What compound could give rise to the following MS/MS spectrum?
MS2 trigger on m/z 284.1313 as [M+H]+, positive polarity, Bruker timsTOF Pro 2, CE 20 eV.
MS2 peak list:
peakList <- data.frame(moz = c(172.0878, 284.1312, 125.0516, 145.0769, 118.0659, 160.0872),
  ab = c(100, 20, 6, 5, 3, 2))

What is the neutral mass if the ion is [M+H]+? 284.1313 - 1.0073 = 283.1240 Da.
With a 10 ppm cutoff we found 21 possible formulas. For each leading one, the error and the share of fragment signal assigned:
C12H15F2N5O -1.6 ppm, 100%
C15H14FN5 +2.5 ppm, 100%
C12H18FN5S -9.4 ppm, 100%
Result: C15H14FN5 (+2.5 ppm, RDBE 11). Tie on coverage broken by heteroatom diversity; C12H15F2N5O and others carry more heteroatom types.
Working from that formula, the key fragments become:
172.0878 C10H10N3+, loss of C5H5FN2
125.0516 C6H6FN2+, loss of C9H9N3
Interpreted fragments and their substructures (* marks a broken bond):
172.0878 *Cc1ccc(-n2cncn2)c(C)c1
125.0516 *CNc1ccc(F)cn1
Solution: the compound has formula C15H14FN5 and SMILES c1cc(-n2cncn2)c(C)cc1CNc1ccc(F)cn1.
